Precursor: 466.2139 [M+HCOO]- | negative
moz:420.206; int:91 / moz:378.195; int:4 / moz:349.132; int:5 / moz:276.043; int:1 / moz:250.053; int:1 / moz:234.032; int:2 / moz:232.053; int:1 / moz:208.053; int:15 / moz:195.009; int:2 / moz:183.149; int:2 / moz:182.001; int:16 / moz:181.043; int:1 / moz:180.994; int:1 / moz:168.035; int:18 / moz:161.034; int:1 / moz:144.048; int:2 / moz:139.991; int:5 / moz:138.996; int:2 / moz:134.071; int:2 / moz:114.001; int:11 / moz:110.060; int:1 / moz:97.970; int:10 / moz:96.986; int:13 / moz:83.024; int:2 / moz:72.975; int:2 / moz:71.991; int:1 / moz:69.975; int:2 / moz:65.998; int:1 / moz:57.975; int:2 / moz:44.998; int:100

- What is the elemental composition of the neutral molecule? C20H31N5O3S
- Precursor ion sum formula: C21H32N5O5S-
- Key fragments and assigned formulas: 420.206 C20H30N5O3S-
- Name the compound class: Organonitrogen compounds / N-arylamides
- What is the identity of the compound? N-BUTYL-1-[4-ACETAMIDO-5-(PYRROLIDINE-1-CARBONYL)-1,3-THIAZOL-2-YL]PIPERIDINE-4-CARBOXAMIDE
- What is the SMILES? C1(C(=O)NCCCC)CCN(c2nc(NC(C)=O)c(C(=O)N3CCCC3)s2)CC1
- Instrument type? Orbitrap ID-X
- Energy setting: NCE 15/20/60 merged
